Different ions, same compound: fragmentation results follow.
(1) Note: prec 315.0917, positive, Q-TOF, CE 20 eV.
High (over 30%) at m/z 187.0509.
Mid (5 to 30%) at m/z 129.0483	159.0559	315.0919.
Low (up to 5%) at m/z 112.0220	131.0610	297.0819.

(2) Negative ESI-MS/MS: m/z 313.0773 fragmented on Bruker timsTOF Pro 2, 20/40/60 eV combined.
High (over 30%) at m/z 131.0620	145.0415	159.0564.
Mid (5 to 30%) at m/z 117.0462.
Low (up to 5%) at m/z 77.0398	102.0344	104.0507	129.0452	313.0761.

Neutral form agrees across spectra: 314.0844 from 315.0917 as [M+H]+; 314.0846 from 313.0773 as [M-H]-.
From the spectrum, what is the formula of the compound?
C15H14N4O2S
What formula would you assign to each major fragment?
from the [M+H]+ precursor, 187.0509 C10H7N2O2+, 159.0559 C9H7N2O+, 131.0610 C8H7N2+, 129.0483 C5H9N2S+
Best-matching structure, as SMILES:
Cc1csc(CNC(=O)Cn2c(=O)cnc3ccccc32)n1
